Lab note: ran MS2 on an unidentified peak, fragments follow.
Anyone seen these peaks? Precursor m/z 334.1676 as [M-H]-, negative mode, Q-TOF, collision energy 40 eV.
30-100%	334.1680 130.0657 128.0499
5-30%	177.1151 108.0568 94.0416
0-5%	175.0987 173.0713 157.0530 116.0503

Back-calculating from [M-H]-, 334.1676 + 1.0073 yields a neutral mass of 335.1749 Da.
At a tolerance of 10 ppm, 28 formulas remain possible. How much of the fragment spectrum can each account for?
C19H21N5O +0.8 ppm, 100%
C16H22FN5O2 -2.6 ppm, 100%
C17H26N3O2P -4.1 ppm, 100%
C18H26ClN3O -4.7 ppm, 100%
C16H25N5OS -9.3 ppm, 100%
Fragment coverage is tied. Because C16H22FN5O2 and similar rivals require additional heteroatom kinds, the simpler C19H21N5O is chosen (+0.8 ppm; RDBE 12).
Interpreting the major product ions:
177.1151 C9H13N4-, loss of C10H7NO
130.0657 C9H8N-, loss of C10H12N4O
128.0499 C9H6N-, loss of C10H14N4O
108.0568 C5H6N3-, loss of C14H14N2O
94.0416 C4H4N3-, loss of C15H16N2O
Parts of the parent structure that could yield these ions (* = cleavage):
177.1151 *NC1CCCN(c2ncccn2)C1
130.0657 *Cc1c[nH]c2ccccc12
128.0499 *Cc1c[nH]c2ccccc12
94.0416 *N(*)c1ncccn1
Hence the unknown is N1(c2ncccn2)CCCC(NC(=O)Cc2c[nH]c3ccccc23)C1, corresponding to C19H21N5O.
